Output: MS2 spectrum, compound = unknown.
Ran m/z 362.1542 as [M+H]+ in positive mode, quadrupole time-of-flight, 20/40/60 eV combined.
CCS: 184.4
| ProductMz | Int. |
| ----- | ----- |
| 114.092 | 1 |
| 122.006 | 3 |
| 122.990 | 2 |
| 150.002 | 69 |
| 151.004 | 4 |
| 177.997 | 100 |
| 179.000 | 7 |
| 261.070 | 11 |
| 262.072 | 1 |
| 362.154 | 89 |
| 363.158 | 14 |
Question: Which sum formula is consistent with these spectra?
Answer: C18H23N3O3S
Question: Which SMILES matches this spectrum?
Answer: O=C(c1cnc(-c2ccco2)s1)N1CCC(N2CCCOCC2)CC1
